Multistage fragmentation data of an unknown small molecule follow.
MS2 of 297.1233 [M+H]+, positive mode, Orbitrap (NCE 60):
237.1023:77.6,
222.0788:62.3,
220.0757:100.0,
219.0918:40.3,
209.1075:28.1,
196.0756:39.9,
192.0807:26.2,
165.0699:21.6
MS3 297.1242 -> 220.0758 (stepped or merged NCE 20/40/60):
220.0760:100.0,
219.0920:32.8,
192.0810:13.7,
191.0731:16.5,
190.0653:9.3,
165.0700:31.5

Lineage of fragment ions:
C17H17N2O3+ -(C2H7NO2)-> C15H10NO+
MolecularFormula:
C17H16N2O3
Which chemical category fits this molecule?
Indolines
Which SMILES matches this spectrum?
Cc1c[nH]c(C=C2C(=O)Nc3ccccc32)c1CCC(=O)O
